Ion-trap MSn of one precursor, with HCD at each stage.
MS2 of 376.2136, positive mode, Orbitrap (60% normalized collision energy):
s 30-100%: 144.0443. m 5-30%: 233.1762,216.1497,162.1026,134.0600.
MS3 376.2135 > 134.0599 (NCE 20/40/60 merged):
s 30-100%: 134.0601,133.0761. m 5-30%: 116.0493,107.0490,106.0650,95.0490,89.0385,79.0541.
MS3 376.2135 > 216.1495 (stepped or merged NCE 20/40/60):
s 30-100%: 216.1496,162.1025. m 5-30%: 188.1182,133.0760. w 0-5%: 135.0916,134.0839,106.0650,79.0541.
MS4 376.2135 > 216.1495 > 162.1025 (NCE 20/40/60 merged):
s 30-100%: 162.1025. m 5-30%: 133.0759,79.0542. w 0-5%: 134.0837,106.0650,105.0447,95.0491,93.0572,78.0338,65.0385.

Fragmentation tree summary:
C22H26N5O+ -(C9H8N2O)-> C13H18N3+ -(C4H6)-> C9H12N3+
Q: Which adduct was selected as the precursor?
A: [M+H]+
Q: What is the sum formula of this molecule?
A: C22H25N5O
Q: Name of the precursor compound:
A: N-(1-(5,6,7,8-tetrahydrocinnolin-3-yl)piperidin-4-yl)-1H-indole-4-carboxamide
Q: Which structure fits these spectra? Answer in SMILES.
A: O=C(NC1CCN(c2cc3c(nn2)CCCC3)CC1)c1cccc2[nH]ccc12
